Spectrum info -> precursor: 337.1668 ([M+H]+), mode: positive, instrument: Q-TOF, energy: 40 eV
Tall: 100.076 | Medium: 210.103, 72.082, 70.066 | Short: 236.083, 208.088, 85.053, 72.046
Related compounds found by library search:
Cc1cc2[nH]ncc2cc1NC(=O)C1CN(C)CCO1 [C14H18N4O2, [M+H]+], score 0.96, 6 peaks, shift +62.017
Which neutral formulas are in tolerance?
C16H21FN4O3 (-0.7 ppm), C19H20N4O2 (+2.7 ppm), C11H25ClN8S (-4.8 ppm), C18H24O6 (+6.6 ppm), C14H18F2N8 (-8.1 ppm); 43 CHNOPSFCl formulas within 10 ppm
Formula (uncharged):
C19H20N4O2
What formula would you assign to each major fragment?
210.103 C13H12N3+, 100.076 C5H10NO+, 70.066 C4H8N+
Class-specific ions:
100.076 = methylene-morpholinium
Unsaturation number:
12
Structure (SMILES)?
CN1CCOC(C(=O)Nc2ccc(-n3ncc4ccccc43)cc2)C1
